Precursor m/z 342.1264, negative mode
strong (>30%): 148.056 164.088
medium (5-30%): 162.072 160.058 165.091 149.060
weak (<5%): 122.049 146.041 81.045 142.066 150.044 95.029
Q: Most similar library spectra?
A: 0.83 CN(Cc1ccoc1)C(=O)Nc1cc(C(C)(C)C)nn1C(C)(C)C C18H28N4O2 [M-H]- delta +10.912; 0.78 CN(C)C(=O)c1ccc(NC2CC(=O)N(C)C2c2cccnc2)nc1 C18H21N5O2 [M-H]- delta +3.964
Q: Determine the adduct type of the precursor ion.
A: [M-H]-
Q: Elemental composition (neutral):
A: C18H18FN3O3
Q: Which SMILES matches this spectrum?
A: CC1(C)CN(C(=O)c2c[nH]c(=O)n(C3CC3)c2=O)c2cc(F)ccc21
Q: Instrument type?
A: Bruker timsTOF Pro 2
Q: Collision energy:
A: 60 eV
Q: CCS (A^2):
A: 192.8
